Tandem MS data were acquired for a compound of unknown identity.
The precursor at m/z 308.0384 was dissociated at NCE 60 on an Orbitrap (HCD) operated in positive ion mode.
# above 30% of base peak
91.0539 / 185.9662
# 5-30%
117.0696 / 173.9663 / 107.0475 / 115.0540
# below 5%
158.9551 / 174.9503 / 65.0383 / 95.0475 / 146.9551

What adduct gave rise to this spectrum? [M+H]+
What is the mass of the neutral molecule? 307.0320
Key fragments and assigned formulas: 185.9662 C5H5BrN3+, 117.0696 C9H9+, 91.0539 C7H7+
m/z 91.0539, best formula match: C7H7+
Which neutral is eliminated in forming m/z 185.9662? C8H10O
Composition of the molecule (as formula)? C13H14BrN3O
Predicted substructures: alcohol, aniline nitrogen, benzene ring, pyrimidine, aryl bromide
Structure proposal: OC(CNc1ncc(Br)cn1)Cc1ccccc1
